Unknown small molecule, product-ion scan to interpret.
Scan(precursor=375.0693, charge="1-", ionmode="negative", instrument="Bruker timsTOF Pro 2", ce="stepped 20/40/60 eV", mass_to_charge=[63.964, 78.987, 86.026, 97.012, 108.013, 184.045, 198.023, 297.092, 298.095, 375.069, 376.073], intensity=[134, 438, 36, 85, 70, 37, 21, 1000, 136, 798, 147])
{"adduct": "[M-H]-", "formula": "C14H20N2O6S2", "smiles": "Cc1ccc(C(=O)N2CCOC(CN(CC(=O)O)S(C)(=O)=O)C2)s1"}
